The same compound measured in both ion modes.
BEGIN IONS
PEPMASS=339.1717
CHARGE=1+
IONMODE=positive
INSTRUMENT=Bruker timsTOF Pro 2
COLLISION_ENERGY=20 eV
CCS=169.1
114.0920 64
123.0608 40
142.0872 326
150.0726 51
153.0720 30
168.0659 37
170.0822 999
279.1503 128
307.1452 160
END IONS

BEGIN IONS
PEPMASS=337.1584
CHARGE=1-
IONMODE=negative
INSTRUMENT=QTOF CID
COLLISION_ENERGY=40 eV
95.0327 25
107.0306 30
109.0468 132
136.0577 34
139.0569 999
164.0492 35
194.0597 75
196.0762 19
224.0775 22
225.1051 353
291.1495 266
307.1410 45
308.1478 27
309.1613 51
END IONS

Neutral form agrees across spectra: 338.1644 from 339.1717 as [M+H]+; 338.1657 from 337.1584 as [M-H]-.
1. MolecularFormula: C17H23FN2O4
2. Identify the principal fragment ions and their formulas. from the [M-H]- precursor, 309.1613 C16H22FN2O3-; 225.1051 C11H14FN2O2-; 139.0569 C8H8FO-; 136.0577 C8H7FN-; 109.0468 C7H6F-
3. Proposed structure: Fc1ccc(CNC(=O)CN2CCCCC(O)C2=O)cc1COC
